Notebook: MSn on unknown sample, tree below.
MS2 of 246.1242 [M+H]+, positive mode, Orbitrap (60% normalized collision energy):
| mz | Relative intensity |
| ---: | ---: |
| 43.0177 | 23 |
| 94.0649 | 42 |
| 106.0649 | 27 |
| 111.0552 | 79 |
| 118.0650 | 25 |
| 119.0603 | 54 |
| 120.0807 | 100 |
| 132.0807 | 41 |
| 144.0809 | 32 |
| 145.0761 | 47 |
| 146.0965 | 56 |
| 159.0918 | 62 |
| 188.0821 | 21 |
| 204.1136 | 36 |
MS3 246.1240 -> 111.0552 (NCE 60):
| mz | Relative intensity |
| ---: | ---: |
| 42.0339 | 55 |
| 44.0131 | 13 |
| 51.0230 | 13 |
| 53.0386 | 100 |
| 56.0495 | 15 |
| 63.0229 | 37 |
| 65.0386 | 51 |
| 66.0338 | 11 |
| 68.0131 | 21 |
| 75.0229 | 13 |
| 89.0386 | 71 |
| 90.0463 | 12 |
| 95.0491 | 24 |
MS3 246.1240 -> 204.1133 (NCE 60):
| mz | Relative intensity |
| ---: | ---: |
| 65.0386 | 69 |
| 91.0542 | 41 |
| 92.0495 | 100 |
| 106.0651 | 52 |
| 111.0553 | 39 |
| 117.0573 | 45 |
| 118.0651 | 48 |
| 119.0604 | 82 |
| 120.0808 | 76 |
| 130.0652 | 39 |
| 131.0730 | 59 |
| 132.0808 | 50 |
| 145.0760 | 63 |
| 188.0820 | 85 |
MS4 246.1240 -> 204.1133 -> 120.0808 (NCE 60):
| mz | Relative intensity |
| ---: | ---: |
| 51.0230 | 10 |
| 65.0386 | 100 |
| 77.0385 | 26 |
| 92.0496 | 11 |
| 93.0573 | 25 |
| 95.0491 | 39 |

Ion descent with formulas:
C13H16N3O2+ -(C8H9NO)-> C5H7N2O+
C13H16N3O2+ -(C2H2O)-> C11H14N3O+
Formula	C13H15N3O2
Smiles	CC(=O)Nc1ccc(C2=NNC(=O)CC2C)cc1
